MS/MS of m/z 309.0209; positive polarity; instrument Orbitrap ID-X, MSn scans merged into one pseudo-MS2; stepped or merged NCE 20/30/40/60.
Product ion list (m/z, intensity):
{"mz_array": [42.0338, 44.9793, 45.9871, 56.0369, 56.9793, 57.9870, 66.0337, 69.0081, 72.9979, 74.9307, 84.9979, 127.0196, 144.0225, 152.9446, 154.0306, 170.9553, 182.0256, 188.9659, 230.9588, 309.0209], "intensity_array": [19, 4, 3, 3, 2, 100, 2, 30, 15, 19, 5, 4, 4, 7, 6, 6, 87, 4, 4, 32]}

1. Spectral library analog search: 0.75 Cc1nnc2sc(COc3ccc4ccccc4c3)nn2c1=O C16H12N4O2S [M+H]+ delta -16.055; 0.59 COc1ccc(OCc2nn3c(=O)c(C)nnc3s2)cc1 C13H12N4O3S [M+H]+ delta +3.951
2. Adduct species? [M+H]+
3. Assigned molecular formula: C12H9ClN4O2S
4. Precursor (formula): C12H10ClN4O2S+
5. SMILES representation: Cc1nnc2sc(COc3ccccc3Cl)nn2c1=O
